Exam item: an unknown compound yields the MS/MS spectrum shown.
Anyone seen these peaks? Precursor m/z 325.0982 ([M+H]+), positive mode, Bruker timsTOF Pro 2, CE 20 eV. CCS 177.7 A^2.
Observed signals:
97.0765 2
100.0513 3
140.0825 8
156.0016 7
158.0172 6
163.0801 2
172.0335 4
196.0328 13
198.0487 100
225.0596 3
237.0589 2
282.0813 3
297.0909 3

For [M+H]+ the neutral molecule weighs 325.0982 - 1.0073 = 324.0909.
Elemental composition C13H14ClFN6O (+2.3 ppm, RDBE 9), picked from 74 formulas within 10 ppm.
With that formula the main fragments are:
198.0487 C10H10ClFN+, loss of C3H5N5O
196.0328 C10H8ClFN+, loss of C3H7N5O
172.0335 C8H8ClFN+, loss of C5H7N5O
158.0172 C7H6ClFN+, loss of C6H9N5O
156.0016 C7H4ClFN+, loss of C6H11N5O
For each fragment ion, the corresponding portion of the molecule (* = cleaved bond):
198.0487 *C1CCN(c2ccc(Cl)c(F)c2)C1
196.0328 *C1CCN(c2ccc(Cl)c(F)c2)C1
Formula C13H14ClFN6O - structure O=C(Cn1cnnn1)NC1CCN(c2ccc(Cl)c(F)c2)C1.
